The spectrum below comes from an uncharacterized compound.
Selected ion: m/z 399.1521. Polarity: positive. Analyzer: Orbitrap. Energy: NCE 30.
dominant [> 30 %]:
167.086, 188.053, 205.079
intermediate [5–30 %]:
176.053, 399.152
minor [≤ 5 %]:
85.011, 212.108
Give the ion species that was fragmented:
[M+H]+
Which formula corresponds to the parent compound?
C25H22N2OS
Tentative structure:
O=C(NCCc1csc(-c2ccccc2)n1)C(c1ccccc1)c1ccccc1
